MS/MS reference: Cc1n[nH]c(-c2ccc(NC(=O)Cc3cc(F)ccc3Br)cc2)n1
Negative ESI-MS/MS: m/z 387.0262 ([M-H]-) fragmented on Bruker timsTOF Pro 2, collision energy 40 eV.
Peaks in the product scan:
5-30% at m/z 172.076 186.956 [C7H5BrF-].
>30% at m/z 78.919 [Br-] 199.062 [C10H7N4O-].
CCS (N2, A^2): 187.8
